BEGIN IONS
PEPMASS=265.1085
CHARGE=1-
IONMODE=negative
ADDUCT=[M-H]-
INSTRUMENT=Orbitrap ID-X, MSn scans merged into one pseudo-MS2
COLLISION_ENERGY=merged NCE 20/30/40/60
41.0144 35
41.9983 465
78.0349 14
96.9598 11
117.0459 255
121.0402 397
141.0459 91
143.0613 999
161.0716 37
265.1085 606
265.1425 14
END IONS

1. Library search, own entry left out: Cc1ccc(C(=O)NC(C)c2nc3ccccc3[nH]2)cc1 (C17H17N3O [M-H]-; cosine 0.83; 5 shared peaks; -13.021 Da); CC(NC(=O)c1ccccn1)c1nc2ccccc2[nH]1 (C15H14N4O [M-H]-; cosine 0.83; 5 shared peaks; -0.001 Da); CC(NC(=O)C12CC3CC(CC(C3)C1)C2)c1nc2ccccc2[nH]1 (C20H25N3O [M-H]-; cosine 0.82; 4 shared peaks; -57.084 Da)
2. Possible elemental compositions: C10H14F4N4 (+1.2 ppm), C7H18N6O3S (-1.3 ppm), C8H11FN10 (+2.1 ppm), C7H15F5N4O (-3.1 ppm), C15H14N4O (-3.7 ppm); 11 CHNOPSFCl formulas within 5 ppm
3. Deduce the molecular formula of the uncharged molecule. C15H14N4O
4. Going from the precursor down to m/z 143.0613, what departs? C6H6N2O
5. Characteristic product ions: 41.9983 = cyanate
6. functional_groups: amide; benzene ring; pyridine; imidazole
7. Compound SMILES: c1cccc2nc(C(C)NC(=O)c3cccnc3)[nH]c12
